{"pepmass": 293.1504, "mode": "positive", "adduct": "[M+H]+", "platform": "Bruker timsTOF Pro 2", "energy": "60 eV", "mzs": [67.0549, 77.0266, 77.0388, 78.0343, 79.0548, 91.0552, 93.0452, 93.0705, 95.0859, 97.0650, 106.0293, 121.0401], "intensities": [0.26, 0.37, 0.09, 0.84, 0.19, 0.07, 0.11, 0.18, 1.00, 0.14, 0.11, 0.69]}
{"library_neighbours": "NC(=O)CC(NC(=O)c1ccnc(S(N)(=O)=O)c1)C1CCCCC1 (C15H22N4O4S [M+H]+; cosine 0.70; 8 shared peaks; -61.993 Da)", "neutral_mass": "292.1423", "candidate_formulas": "C18H19F3 (-2.6 ppm), C15H20N2O4 (+2.8 ppm), C10H20F4N2O3 (+7.3 ppm); 24 CHNOPSFCl formulas within 10 ppm", "formula": "C15H20N2O4", "fragments": "121.0401 C6H5N2O+, 95.0859 C7H11+, 78.0343 C5H4N+", "smiles": "COCC1(NC(=O)c2ccnc(C(=O)O)c2)CCCCC1"}
